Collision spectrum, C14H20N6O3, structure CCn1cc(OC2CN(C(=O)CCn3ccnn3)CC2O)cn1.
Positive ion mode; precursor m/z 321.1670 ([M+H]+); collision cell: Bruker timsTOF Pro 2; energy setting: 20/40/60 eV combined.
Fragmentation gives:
321.1671 198
293.1611 147
252.1345 999
224.1033 73
124.0760 607
111.0556 121
96.0448 103
CCS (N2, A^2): 166.2
